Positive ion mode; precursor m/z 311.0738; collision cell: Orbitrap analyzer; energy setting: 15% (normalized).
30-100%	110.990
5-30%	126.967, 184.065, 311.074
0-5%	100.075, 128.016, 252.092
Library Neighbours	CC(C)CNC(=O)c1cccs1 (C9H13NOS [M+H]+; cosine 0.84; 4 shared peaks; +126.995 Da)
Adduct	[M+H]+
Formula	C11H14N6OS2
Fragments	184.065 C6H10N5S+, 128.016 C5H6NOS+, 110.990 C5H3OS+
Rdbe	8
Smiles	CCCCn1nnc(NC(=S)NC(=O)c2cccs2)n1
